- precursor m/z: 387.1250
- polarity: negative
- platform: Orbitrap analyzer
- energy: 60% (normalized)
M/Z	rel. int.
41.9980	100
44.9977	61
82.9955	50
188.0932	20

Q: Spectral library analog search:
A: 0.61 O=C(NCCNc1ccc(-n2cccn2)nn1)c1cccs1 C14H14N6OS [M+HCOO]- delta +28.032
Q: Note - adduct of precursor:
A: [M+HCOO]-
Q: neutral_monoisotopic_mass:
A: 342.1263
Q: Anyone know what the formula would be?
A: C16H18N6OS
Q: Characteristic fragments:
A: 41.9980 = cyanate
Q: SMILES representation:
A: Cc1cc(C)n(-c2ccc(NCCNC(=O)c3cccs3)nn2)n1
